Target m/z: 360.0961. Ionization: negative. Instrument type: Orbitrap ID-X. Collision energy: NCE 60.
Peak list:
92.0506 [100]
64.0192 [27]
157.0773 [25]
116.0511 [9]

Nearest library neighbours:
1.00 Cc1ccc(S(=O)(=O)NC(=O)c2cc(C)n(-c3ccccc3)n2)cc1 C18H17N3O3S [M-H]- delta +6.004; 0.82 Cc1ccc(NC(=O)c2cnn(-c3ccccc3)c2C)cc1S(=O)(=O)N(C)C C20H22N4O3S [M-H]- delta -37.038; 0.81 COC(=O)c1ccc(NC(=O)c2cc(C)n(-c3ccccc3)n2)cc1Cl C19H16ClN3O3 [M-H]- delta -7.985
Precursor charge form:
[M-H]-
What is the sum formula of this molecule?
C18H14F3N3O2
What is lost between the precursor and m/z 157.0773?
C8H4F3NO2
SMILES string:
Cc1cc(C(=O)Nc2ccc(OC(F)F)c(F)c2)nn1-c1ccccc1
